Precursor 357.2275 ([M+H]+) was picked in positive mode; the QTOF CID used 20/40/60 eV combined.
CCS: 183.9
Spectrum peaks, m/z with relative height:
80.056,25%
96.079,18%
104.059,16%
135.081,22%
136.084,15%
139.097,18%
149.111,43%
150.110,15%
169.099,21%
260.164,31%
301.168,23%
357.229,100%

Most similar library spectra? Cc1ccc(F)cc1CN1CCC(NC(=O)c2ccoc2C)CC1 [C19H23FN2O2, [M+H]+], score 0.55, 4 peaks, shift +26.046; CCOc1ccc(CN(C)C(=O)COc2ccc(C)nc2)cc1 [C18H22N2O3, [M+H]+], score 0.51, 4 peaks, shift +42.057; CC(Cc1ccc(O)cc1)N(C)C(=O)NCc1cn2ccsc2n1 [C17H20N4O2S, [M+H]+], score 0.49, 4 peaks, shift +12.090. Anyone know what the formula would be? C20H28N4O2. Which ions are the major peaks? 301.168 C16H21N4O2+; 135.081 C9H11O+. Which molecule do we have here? 3-{[6-(tert-butoxy)pyridin-3-yl]methyl}-1-methyl-1-[1-(pyridin-4-yl)propyl]urea. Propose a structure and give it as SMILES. CCC(c1ccncc1)N(C)C(=O)NCc1ccc(OC(C)(C)C)nc1.
